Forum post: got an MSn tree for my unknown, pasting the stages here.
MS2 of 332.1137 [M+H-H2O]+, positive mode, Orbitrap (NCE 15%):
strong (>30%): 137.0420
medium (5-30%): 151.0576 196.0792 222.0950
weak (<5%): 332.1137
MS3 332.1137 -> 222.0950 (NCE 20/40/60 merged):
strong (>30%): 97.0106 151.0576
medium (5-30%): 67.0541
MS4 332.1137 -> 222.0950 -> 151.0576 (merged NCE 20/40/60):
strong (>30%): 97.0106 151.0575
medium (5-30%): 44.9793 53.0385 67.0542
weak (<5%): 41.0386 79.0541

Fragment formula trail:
C18H22NOS2+ -(C6H6S)-> C12H16NOS+ -(C3H5NO)-> C9H11S+
{"formula": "C18H23NO2S2", "smiles": "CC(O)c1ccc(CCNC(=O)C2(c3cccs3)CCCC2)s1"}
